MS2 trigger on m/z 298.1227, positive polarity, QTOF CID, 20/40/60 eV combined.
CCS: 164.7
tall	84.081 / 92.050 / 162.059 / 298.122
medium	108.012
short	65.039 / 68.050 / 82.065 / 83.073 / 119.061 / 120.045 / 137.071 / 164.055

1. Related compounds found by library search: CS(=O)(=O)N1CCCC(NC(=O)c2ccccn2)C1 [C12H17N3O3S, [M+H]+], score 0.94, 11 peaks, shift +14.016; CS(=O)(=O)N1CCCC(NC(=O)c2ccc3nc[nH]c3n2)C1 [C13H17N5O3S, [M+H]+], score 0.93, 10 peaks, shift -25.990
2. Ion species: [M+H]+
3. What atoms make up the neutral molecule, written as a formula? C13H19N3O3S
4. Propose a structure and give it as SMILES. Cc1cccc(C(=O)NC2CCCN(S(C)(=O)=O)C2)n1
